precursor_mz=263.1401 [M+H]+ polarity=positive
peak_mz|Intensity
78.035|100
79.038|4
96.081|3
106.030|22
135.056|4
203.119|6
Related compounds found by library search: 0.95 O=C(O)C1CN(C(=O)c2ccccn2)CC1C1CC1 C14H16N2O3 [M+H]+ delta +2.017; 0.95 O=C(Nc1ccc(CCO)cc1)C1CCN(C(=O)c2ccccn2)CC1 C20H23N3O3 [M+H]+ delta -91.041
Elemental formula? C14H18N2O3
Top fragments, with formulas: 203.119 C12H15N2O+, 135.056 C7H7N2O+, 106.030 C6H4NO+, 96.081 C6H10N+, 78.035 C5H4N+
Contained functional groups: ester, amide, methoxy, pyridine, piperidine
Proposed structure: COC(=O)C1CCN(C(=O)c2ccccn2)CC1C
Which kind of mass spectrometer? Bruker timsTOF Pro 2
Energy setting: 40 eV
